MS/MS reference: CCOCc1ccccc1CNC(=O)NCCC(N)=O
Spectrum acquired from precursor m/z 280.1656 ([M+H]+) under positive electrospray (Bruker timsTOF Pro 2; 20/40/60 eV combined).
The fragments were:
M 5-30%:
72.0446 [C3H6NO+] 77.0395 [C6H5+] 263.1392 [C14H19N2O3+]
S >30%:
89.0712 [C3H9N2O+] 91.0539 [C7H7+] 93.0713 [C7H9+] 105.0695 [C8H9+] 120.0808 [C8H10N+] 146.0605 [C9H8NO+] 175.0887 [C10H11N2O+] 217.0973 [C12H13N2O2+] 234.1230 [C12H16N3O2+]
CCS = 161.9
